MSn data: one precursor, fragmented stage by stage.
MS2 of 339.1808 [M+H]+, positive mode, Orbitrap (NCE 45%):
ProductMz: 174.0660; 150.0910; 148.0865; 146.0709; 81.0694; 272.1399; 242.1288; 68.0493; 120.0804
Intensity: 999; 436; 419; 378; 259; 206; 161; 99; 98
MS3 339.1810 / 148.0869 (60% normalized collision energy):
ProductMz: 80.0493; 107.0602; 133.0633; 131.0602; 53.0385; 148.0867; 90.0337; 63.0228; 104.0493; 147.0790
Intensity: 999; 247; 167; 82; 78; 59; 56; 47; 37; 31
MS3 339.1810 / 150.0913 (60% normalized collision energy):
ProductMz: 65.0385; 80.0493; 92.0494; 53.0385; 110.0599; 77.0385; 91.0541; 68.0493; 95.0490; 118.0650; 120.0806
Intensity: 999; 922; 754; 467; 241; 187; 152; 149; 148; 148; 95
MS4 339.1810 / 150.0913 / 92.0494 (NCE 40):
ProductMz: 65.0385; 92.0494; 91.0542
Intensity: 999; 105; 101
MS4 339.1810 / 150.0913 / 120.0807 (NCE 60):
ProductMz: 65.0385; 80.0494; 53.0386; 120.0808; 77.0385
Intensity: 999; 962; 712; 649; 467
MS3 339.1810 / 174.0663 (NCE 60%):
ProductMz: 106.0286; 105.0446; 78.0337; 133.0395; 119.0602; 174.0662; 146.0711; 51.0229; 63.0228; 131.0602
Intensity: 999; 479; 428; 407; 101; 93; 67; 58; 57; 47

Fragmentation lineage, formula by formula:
C19H23N4O2+, minus C11H13NO2 gives C8H10N3+
C19H23N4O2+, minus C10H11N3O gives C9H12NO+, minus C3H6O gives C6H6N+
C19H23N4O2+, minus C10H11N3O gives C9H12NO+, minus CH2O gives C8H10N+
C19H23N4O2+, minus C10H15NO gives C9H8N3O+
{"formula": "C19H22N4O2", "smiles": "Cc1nc2ccc(NC(=O)CC3(n4cccc4)CCOCC3)cc2[nH]1", "name": "N-(2-methyl-1H-benzimidazol-6-yl)-2-[4-(1H-pyrrol-1-yl)tetrahydro-2H-pyran-4-yl]acetamide"}
